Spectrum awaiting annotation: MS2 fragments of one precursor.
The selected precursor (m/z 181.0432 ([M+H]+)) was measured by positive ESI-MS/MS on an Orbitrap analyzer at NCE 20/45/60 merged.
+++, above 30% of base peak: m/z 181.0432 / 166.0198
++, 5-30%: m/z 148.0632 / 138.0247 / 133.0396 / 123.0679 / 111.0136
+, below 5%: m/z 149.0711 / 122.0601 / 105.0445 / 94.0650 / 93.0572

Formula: C8H8N2OS
Groups: methoxy, benzene ring, imidazole
Smiles: [nH]1c(=S)[nH]c2ccc(OC)cc12
